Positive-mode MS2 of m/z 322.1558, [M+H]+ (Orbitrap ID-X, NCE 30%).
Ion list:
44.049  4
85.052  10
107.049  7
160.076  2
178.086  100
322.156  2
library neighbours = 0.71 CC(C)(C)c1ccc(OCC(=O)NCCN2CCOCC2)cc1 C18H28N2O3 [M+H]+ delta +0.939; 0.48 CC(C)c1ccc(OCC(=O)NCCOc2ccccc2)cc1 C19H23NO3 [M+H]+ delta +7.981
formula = C19H19N3O2
smiles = O=C(COc1ccccc1)NCCn1cc(-c2ccccc2)cn1
